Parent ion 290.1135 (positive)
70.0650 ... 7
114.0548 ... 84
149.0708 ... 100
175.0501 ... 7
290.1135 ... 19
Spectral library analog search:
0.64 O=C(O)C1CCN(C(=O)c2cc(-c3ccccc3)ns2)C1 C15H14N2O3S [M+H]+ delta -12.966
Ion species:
[M+H]+
Anyone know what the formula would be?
C14H15N3O4
Note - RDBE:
9
Molecular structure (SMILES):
c1(-c2cccc(OC)c2)noc(N2CCCC2C(=O)O)n1
MS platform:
Orbitrap ID-X
CE:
NCE 15%
